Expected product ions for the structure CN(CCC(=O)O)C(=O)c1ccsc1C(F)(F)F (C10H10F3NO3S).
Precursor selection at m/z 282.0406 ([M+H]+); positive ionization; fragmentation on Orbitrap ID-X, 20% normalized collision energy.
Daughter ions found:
(178.9772,100);(222.0194,78);(264.0298,50);(262.0341,16);(282.0406,4);(44.0495,4);(210.0193,2);(180.9841,2)
